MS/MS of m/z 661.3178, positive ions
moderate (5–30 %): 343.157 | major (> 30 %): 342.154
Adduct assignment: [2M+Na]+. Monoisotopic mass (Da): 319.1644. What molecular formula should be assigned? C15H21N5O3. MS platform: Bruker timsTOF Pro 2. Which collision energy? 40 eV. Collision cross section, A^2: 242.0.
